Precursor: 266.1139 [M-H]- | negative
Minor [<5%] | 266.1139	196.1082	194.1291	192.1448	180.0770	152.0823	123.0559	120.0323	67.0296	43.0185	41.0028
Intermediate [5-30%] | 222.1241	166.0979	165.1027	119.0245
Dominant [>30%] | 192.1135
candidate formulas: C10H19F2N3OS (-1.9 ppm), C13H18FN3S (+2.4 ppm), C12H17N3O4 (-2.7 ppm), C12H20ClF2NO (+3.8 ppm), C11H20F2NO2P (+4.5 ppm); 7 CHNOPSFCl formulas within 5 ppm
formula: C12H17N3O4
smiles: CCCN(CC(=O)O)C(=O)c1cnc2n1CCOC2
instrument: Orbitrap ID-X
collision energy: NCE 30%
